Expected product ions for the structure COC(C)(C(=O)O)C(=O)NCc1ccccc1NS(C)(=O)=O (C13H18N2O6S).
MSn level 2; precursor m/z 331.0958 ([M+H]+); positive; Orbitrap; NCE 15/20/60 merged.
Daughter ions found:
strong (>30%): 105.0571 [C7H7N+] 184.0425 [C8H10NO2S+] 285.0903 [C12H17N2O4S+]
medium (5-30%): 93.0571 [C6H7N+] 104.0493 [C7H6N+] 106.0650 [C7H8N+] 108.0443 121.0759 [C7H9N2+] 149.0707 [C8H9N2O+] 206.1049 [C11H14N2O2+] 252.1101 [C12H16N2O4+] 331.0951 [C13H19N2O6S+]
weak (<5%): 57.0334 [C3H5O+] 114.0548 [C5H8NO2+] 132.0443 [C8H6NO+] 160.0602 [C6H10NO4+]
